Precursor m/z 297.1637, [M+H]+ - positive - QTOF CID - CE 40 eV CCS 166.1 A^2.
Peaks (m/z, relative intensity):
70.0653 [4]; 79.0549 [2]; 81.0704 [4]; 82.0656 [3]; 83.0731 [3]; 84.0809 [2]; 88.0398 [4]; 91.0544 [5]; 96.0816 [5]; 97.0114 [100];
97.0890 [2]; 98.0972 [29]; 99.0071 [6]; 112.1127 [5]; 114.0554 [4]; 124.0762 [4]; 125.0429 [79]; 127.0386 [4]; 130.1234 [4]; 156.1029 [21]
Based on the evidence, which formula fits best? C15H24N2O2S. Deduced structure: C(=O)(NC(CC)c1cccs1)N1CCC(C)C(OC)C1.
